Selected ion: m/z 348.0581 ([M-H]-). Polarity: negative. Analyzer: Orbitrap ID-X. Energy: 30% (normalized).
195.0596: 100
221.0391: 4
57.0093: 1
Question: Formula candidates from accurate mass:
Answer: C16H16ClN3O2S (+0.6 ppm), C8H11F4N5O6 (+2.4 ppm), C19H9F2N3O2 (-2.6 ppm), C10H20FNO7S2 (-3.3 ppm), C8H14F3N5O5S (-4.0 ppm); 54 CHNOPSFCl formulas within 5 ppm
Question: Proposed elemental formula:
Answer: C16H16ClN3O2S
Question: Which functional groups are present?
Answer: amide; urea; benzene ring; thiophene; aryl chloride
Question: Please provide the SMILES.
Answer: Clc1cccc(NC(=O)NNC(=O)c2csc3c2CCCC3)c1
